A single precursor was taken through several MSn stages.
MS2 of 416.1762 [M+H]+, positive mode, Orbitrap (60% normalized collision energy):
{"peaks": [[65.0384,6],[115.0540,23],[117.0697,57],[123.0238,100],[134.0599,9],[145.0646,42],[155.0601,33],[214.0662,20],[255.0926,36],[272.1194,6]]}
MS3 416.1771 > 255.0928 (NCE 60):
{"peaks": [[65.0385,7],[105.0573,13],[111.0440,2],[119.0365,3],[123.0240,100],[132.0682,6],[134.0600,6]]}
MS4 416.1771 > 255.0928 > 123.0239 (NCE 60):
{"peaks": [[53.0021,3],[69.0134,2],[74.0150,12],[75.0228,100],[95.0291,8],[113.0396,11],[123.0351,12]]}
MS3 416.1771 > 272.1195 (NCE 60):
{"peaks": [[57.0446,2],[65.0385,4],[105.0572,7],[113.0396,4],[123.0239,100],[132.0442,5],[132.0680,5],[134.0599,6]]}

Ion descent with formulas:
C25H23FN3O2+ -(C10H11NO)-> C15H12FN2O+ -(C8H8N2)-> C7H4FO+
C25H23FN3O2+ -(C10H8O)-> C15H15FN3O+
formula	C25H22FN3O2
smiles	c1(NC(=O)c2ccccc2F)cccc(C(C)=NNC(=O)C2CC2c2ccccc2)c1
name	2-fluoro-N-(3-{N-[(2-phenylcyclopropyl)carbonyl]ethanehydrazonoyl}phenyl)benzamide
